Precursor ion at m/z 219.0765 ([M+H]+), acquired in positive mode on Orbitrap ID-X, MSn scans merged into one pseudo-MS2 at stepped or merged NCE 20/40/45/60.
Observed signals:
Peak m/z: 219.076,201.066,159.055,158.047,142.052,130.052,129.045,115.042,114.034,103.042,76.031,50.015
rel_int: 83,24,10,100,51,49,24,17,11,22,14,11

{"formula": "C11H10N2O3", "smiles": "COc1ccc(-n2ccc(C(=O)O)n2)cc1"}
